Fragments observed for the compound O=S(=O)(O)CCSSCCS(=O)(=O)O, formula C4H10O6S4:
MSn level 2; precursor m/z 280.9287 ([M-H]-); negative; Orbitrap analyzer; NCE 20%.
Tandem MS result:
abundant (over 30%)	140.9682 [C2H5O3S2-], 280.9278 [C4H9O6S4-]
less abundant (5 to 30%)	138.9526 [C2H3O3S2-]
